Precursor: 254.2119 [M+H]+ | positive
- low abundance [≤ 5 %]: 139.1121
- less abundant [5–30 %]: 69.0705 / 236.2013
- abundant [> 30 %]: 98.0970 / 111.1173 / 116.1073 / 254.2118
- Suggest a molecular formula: C15H27NO2
- Which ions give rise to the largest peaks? 236.2013 C15H26NO+, 116.1073 C6H14NO+, 111.1173 C8H15+, 98.0970 C6H12N+, 69.0705 C5H9+
- Losses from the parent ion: H2O (water) to 236.2013
- Which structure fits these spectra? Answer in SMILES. CCC1CCC(C(=O)N2CCC(C)C(O)C2)CC1
- MS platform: Bruker timsTOF Pro 2
- Collision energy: 20/40/60 eV combined
- CCS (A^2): 163.4
